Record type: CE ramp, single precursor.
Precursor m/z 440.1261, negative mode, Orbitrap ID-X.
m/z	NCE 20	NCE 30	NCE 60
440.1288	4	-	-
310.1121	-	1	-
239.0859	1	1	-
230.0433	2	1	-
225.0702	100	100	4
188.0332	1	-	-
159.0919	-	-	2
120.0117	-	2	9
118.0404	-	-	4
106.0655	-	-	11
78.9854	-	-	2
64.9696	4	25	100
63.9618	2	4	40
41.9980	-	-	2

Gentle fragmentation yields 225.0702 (C10H13N2O2S-) as the main ion, while stronger fragmentation makes 64.9696 (HO2S-) the main ion.
What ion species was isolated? [M-H]-. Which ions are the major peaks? 225.0702 C10H13N2O2S-; 106.0655 C7H8N-; 64.9696 HO2S-; 63.9618 O2S-. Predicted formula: C20H22F3N3O3S. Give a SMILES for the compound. O=C(NCCS(=O)(=O)N1CCN(c2ccccc2)CC1)c1ccccc1C(F)(F)F.
